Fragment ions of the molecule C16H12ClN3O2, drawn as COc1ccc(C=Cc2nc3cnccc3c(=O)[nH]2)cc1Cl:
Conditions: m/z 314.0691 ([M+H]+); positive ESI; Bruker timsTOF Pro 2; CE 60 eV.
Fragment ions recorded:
```text
peak 181.076 I=14
peak 206.072 I=21
peak 207.080 I=50
peak 209.069 I=16
peak 234.067 I=21
peak 235.074 I=100
peak 236.082 I=79
peak 243.033 I=21
peak 263.069 I=34
peak 270.043 I=38
peak 298.039 I=69
```
CCS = 181.3
